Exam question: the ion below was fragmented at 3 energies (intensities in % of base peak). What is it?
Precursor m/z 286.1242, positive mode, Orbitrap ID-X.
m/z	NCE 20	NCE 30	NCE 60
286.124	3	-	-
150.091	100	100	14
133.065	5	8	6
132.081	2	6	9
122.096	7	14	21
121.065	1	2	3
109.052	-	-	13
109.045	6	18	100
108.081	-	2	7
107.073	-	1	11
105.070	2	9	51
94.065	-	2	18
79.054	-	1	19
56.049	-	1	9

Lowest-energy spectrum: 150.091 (C9H12NO+) on top. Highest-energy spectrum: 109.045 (C7H6F+) on top.
{"adduct": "[M+H-H2O]+", "formula": "C17H18FNO3", "smiles": "O=C(Cc1ccc(F)cc1)NCC(O)(c1ccco1)C1CC1"}
